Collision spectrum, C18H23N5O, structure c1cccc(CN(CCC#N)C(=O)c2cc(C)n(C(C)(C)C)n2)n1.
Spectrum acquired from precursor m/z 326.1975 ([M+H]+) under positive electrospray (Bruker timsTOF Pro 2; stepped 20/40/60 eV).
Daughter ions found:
109.0401:100
270.1354:77
162.1031:39
326.1978:27
121.0765:27
92.0498:17
165.1028:8
109.0764:3
253.1081:3
217.1082:3
199.0981:3
145.0764:2
CCS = 178.6
